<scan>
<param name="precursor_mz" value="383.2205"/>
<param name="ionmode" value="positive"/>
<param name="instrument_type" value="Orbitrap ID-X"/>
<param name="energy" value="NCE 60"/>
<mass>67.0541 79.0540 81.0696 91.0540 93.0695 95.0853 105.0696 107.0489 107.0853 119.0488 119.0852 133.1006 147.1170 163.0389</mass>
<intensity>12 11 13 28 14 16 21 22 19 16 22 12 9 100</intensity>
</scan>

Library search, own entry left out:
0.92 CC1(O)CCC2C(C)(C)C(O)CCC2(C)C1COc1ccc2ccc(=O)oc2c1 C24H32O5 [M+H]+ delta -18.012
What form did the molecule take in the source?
[M+H]+
Formulas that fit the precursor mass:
C18H39O2PS2 (+0.8 ppm), C19H31ClN4O2 (-0.9 ppm), C22H32F2OS (-2.5 ppm), C12H31ClN10S (-2.7 ppm), C24H30O4 (-3.1 ppm); 26 CHNOPSFCl formulas within 5 ppm
Give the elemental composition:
C24H30O4
State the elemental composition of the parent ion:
C24H31O4+
Class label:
Phenylpropanoids and polyketides > Coumarins and derivatives
Anyone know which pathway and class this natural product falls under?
Shikimates and Phenylpropanoids / Coumarins / Simple coumarins
Report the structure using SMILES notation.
C=C1CCC2C(C)(C)C(O)CCC2(C)C1COc1ccc2ccc(=O)oc2c1
Proposed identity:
Gummosin
Found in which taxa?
Ferula assa-foetida, Ferula kokanica, among others
